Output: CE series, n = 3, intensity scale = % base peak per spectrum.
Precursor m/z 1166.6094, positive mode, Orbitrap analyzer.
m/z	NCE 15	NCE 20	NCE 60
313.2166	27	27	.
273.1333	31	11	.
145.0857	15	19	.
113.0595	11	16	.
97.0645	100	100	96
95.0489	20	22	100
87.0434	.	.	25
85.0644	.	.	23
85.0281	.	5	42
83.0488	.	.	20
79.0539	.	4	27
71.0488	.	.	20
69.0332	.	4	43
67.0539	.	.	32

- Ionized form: [M+NH4]+
- Annotate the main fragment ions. 87.0434 C4H7O2+, 85.0644 C5H9O+, 85.0281 C4H5O2+, 83.0488 C5H7O+, 79.0539 C6H7+, 71.0488 C4H7O+, 69.0332 C4H5O+, 67.0539 C5H7+
- Candidate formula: C59H88O22
- How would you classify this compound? Lipids and lipid-like molecules > Steroids and steroid derivatives > Steroidal glycosides
- Identify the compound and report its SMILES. COC1CC(OC2CCC3(C)C(=CCC4C3C(OC(C)=O)C(OC(=O)C=Cc3ccccc3)C3(C)C(C(C)O)CCC43O)C2)OC(C)C1OC1CC(OC)C(OC2OC(C)C(OC3OC(CO)C(O)C(O)C3O)C(OC)C2O)C(C)O1
